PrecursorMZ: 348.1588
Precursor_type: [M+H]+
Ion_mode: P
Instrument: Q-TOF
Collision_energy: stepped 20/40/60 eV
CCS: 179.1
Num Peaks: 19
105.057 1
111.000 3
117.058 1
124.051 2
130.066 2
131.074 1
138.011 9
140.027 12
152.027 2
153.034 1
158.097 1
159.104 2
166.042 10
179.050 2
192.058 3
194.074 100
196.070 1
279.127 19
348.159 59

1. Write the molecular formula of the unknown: C17H22ClN5O
2. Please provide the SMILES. N(C)(C(=O)CCn1cncn1)C1CCN(c2ccc(Cl)cc2)CC1
